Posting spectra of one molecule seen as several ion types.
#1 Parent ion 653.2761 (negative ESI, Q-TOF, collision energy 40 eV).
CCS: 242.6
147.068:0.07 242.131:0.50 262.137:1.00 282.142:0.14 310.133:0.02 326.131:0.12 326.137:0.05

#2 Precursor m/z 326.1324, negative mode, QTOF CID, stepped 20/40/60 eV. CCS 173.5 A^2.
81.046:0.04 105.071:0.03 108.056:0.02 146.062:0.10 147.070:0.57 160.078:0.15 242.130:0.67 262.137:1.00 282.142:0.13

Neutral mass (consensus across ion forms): 327.1417 from 653.2761 as [2M-H]-, 327.1397 from 326.1324 as [M-H]-
Question: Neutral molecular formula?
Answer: C15H19F2N3O3
Question: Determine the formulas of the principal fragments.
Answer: from the [M-H]- precursor, 282.142 C14H18F2N3O-, 242.130 C14H16N3O-, 146.062 C9H8NO-, 105.071 C8H9-, 81.046 C4H5N2-
Question: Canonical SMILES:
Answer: Cn1nccc1C(NC(=O)CC12CCCCC1C2(F)F)C(=O)O
